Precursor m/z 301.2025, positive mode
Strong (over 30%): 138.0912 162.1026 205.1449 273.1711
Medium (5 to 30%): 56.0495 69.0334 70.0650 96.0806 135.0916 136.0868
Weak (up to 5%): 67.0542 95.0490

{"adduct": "[M+H]+", "formula": "C17H24N4O", "precursor_ion": "C17H25N4O+", "fragments": "273.1711 C15H21N4O+; 205.1449 C11H17N4+; 138.0912 C8H12NO+", "smiles": "Cc1nc(C2CCC2)cc(N2CCN(C(=O)C3CC3)CC2)n1", "instrument": "Orbitrap ID-X", "collision_energy": "NCE 60%"}
